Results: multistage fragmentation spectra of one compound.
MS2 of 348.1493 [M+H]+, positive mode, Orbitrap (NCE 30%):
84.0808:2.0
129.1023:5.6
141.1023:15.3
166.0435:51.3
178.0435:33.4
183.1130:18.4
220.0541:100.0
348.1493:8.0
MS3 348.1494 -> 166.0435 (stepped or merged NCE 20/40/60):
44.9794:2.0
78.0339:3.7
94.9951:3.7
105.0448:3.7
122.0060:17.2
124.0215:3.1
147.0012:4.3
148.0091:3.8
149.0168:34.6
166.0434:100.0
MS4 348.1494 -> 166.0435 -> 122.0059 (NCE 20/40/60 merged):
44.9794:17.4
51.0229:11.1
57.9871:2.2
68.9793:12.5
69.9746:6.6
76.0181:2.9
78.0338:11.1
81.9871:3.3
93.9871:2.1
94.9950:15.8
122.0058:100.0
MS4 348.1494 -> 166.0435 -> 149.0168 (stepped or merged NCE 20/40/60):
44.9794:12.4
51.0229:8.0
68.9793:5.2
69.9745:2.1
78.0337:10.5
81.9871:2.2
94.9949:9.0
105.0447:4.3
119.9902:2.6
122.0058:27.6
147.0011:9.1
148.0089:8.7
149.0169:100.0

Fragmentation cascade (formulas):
C16H22N5O2S+ -(C9H14N2O2)-> C7H8N3S+ -(CH4N2)-> C6H4NS+
C16H22N5O2S+ -(C9H14N2O2)-> C7H8N3S+ -(H3N)-> C7H5N2S+
FORMULA	C16H21N5O2S
SMILES	CC(=O)N1CCN(C(=O)CCNc2ncnc3scc(C)c23)CC1
